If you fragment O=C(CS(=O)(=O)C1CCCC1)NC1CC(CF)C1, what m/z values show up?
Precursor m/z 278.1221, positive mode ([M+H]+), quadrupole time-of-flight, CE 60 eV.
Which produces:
```text
Ion at 84.0448, int. 999 = C4H6NO+
Ion at 67.0544, int. 360 = C5H7+
Ion at 85.0530, int. 91 = C4H7NO+
Ion at 69.0706, int. 61 = C5H9+
Ion at 65.0386, int. 42 = C5H5+
Ion at 84.0810, int. 26 = C5H10N+
Ion at 62.9897, int. 24 = CH3OS+
Ion at 68.0498, int. 22 = C4H6N+
```
Collision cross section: 164.5
